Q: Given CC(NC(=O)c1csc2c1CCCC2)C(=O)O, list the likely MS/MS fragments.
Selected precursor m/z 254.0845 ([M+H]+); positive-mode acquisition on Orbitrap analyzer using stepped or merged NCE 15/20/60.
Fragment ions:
58.995 7 / 91.054 3 / 97.010 12 / 103.054 11 / 104.062 3 / 135.026 5 / 137.042 18 / 165.037 100
